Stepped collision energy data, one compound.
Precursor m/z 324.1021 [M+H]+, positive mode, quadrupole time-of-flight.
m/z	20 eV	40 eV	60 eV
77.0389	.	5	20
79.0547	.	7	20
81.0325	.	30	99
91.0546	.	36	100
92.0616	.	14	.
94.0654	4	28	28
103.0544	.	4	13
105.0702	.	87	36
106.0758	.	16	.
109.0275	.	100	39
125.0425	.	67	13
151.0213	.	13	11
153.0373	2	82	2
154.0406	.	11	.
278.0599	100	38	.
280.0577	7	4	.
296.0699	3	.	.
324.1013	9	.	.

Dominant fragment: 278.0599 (C12H12N3O3S+) at low energy, 91.0546 (C7H7+) at high energy.
Question: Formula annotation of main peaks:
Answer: 278.0599 C12H12N3O3S+; 153.0373 C8H9OS+; 151.0213 C8H7OS+; 125.0425 C7H9S+; 105.0702 C8H9+; 103.0544 C8H7+; 91.0546 C7H7+; 77.0389 C6H5+
Question: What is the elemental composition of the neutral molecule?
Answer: C14H17N3O4S
Question: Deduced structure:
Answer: c1c(C(=O)OCC)n[nH]c1NS(=O)(=O)c1cc(C)ccc1C
